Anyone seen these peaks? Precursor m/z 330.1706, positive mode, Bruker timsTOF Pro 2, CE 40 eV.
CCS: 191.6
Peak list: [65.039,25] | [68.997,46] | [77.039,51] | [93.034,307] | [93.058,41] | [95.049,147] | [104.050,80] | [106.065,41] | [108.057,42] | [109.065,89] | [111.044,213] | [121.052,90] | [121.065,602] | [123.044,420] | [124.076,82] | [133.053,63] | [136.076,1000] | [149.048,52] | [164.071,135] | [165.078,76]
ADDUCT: [M+H]+
NEUTRAL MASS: 329.1627
PRECURSOR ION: C19H24NO4+
FRAGMENTS: 136.076 C8H10NO+, 123.044 C7H7O2+, 121.065 C8H9O+
FORMULA: C19H23NO4
RDBE: 9
GROUPS: amide; methoxy; benzene ring
SMILES: COc1ccc(NC(=O)COc2cccc(OCC(C)C)c2)cc1
NAME: N-(4-methoxyphenyl)-2-[3-(2-methylpropoxy)phenoxy]acetamide
